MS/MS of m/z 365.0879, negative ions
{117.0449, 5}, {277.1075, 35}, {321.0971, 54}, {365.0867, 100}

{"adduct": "[M-H]-", "neutral_mass": "366.0964", "formula": "C18H14N4O5", "neutral_losses": "CO2 (carbon dioxide) to 321.0971", "smiles": "C(=O)(O)c1cc(Nc2ccnc(Nc3cccc(C(=O)O)c3)n2)ccc1O", "instrument": "Orbitrap ID-X", "collision_energy": "NCE 20%"}
